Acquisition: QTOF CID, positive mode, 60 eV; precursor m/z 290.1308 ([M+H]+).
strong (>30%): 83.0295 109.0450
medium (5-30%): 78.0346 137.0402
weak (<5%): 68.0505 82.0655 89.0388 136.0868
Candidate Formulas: C16H20NO2P (+1.2 ppm), C15H16FN3O2 (+3.0 ppm), C8H13F2N9O (+8.3 ppm), C10H14F3N7 (-9.5 ppm), C8H21F2N5S2 (+10.0 ppm); 25 CHNOPSFCl formulas within 10 ppm
Formula: C15H16FN3O2
Smiles: Cc1cc(F)cc(C(=O)OCc2nnc(C)n2C2CC2)c1
Name: (4-cyclopropyl-5-methyl-4H-1,2,4-triazol-3-yl)methyl 3-fluoro-5-methylbenzoate
